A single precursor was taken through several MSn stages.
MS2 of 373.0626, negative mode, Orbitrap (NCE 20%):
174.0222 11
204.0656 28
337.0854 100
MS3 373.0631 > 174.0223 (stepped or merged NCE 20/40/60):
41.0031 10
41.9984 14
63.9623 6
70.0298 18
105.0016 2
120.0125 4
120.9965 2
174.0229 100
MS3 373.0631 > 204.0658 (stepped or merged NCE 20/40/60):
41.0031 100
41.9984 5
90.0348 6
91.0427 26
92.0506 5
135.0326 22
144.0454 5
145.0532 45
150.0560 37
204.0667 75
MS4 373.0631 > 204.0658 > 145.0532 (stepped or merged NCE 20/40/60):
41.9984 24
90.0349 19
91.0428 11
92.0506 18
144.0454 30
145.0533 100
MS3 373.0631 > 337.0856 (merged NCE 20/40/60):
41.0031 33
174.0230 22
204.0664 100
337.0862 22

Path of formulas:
C15H18ClN2O5S- -(C9H10ClNO2)-> C6H8NO3S-
C15H18ClN2O5S- -(C4H8ClNO2S)-> C11H10NO3- -(C2H3O2)-> C9H7NO-
C15H18ClN2O5S- -(ClH)-> C15H17N2O5S-
- What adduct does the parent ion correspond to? [M+Cl]-
- Based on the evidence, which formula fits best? C15H18N2O5S
- Predicted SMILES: COC(=O)c1ccc(NC(=O)C2CN(S(=O)(=O)C3CC3)C2)cc1
